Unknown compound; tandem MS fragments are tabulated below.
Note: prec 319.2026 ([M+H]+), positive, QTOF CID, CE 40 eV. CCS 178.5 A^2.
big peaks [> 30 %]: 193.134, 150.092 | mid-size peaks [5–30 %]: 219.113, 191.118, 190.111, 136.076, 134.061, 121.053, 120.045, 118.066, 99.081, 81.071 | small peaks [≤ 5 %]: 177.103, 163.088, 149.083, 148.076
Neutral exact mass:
318.1943
Seeing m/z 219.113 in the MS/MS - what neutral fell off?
C6H12O
Formula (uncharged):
C18H26N2O3
Connectivity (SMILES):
COc1ccccc1N1CCN(C(=O)C2CCCOC2C)CC1
